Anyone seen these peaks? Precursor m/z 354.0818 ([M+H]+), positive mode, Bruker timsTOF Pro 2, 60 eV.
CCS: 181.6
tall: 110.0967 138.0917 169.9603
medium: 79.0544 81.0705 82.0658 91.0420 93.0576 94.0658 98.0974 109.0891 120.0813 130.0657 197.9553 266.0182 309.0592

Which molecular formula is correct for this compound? C15H20BrN3O2. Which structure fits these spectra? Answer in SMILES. CC(C(N)=O)N1CCC(C(=O)Nc2ccc(Br)cc2)CC1.
